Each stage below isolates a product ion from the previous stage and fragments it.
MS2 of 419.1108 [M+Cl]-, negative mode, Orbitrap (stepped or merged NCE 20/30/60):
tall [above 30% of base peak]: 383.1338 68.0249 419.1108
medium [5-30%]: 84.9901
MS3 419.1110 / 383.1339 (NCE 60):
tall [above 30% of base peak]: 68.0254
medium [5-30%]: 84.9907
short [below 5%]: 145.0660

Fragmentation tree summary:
C17H19ClF3N4O3-, minus ClH gives C17H18F3N4O3-
Elemental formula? C17H19F3N4O3
Candidate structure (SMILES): O=C(CCn1ccnn1)NC1(c2cccc(OC(F)(F)F)c2)CCOCC1
